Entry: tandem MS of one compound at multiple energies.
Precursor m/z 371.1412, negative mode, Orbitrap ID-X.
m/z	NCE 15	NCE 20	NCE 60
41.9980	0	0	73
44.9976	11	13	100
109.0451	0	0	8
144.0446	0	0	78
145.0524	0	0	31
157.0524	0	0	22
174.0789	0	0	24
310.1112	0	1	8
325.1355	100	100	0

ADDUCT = [M+HCOO]-
FRAGMENTS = 325.1355 C19H18FN2O2-; 174.0789 C10H10N2O-; 157.0524 C10H7NO-; 145.0524 C9H7NO-; 144.0446 C9H6NO-; 41.9980 CNO-
FORMULA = C19H19FN2O2
SMILES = COc1ccc2[nH]cc(CCNC(=O)Cc3ccc(F)cc3)c2c1
